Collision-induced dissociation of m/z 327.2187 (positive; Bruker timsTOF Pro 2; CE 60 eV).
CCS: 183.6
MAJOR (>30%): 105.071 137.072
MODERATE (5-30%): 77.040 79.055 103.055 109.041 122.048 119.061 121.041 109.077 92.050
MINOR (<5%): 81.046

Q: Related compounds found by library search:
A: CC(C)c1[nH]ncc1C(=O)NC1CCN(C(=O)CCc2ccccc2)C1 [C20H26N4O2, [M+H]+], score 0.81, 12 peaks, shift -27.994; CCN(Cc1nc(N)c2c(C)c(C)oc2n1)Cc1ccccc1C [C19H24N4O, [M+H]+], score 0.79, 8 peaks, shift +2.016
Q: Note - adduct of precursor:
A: [M+H]+
Q: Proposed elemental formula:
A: C19H26N4O
Q: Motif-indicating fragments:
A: 77.040 = phenyl
Q: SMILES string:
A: c1n[nH]c(C(C)C)c1C(=O)NC1CCN(Cc2cccc(C)c2)C1
